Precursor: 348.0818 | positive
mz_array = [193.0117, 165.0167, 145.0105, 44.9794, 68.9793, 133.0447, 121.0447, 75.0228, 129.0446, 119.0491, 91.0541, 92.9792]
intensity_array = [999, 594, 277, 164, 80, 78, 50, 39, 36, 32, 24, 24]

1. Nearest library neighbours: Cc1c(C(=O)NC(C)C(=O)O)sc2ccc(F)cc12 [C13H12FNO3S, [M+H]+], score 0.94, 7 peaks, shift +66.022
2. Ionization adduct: [M+H]+
3. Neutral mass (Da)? 347.0740
4. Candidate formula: C16H14FN3O3S
5. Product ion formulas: 193.0117 C10H6FOS+, 165.0167 C9H6FS+, 145.0105 C9H5S+
6. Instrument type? Orbitrap ID-X, MSn scans merged into one pseudo-MS2
7. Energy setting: merged NCE 15/20/40/60
